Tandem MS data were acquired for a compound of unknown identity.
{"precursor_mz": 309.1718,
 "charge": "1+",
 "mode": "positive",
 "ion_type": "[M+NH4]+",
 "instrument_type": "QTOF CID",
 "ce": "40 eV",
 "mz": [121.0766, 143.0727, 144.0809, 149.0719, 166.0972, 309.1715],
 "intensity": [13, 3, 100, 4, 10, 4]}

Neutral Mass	291.1383
Precursor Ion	C15H22FN4O2+
Fragments	166.0972 C8H12N3O+, 144.0809 C10H10N+
Formula	C15H18FN3O2
Rdbe	8
Groups	amide; phenol; benzene ring; pyrazole; aryl fluoride
Smiles	Cn1nc(C(=O)NCC(C)(C)c2cccc(F)c2)cc1O
